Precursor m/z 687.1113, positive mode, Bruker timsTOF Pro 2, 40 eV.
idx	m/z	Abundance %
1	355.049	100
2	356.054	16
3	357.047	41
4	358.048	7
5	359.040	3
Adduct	[2M+Na]+
Formula	C13H17ClN2O4S
